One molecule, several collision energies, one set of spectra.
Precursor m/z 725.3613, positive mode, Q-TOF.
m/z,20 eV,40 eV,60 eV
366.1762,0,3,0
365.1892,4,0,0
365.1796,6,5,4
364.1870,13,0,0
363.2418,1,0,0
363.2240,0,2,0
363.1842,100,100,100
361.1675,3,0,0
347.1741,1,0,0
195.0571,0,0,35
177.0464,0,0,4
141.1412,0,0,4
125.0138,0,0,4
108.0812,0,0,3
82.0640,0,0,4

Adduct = [2M+H]+
Formula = C20H27ClN2O2
Smiles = O=C(N1CCCC2(CCNC2)C1)C1(c2ccc(Cl)cc2)CCOCC1
